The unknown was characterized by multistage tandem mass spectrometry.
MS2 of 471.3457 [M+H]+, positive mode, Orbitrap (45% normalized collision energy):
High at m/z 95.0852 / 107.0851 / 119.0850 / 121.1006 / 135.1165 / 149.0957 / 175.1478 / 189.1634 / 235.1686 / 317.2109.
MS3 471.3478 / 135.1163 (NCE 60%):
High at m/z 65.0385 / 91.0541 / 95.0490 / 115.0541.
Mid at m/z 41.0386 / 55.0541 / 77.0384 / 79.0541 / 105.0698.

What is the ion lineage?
C30H47O4+, minus C20H32O4 gives C10H15+
Proposed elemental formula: C30H46O4
Natural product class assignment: Terpenoids / Triterpenoids
Q: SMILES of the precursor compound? CC1(C(=O)O)CCC2(C)CCC3(C)C(=CC(=O)C4C5(C)CCC(O)C(C)(C)C5CCC43C)C2C1
